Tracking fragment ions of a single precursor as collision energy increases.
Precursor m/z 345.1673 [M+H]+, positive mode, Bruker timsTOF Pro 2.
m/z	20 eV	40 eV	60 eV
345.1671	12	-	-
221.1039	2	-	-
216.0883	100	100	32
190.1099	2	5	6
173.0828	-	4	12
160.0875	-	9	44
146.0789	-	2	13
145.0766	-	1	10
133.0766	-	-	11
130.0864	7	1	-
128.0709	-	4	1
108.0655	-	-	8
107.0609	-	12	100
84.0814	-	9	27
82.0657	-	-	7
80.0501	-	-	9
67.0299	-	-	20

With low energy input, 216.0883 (C10H10N5O+) is the prominent product ion; with high energy input, 107.0609 (C6H7N2+) is.
Fragments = 216.0883 C10H10N5O+, 173.0828 C9H9N4+, 107.0609 C6H7N2+, 84.0814 C5H10N+, 67.0299 C3H3N2+
Formula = C16H20N6O3
Smiles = Cc1cc(C)nc(-n2nccc2NC(=O)N2CCC(C)(C(=O)O)C2)n1
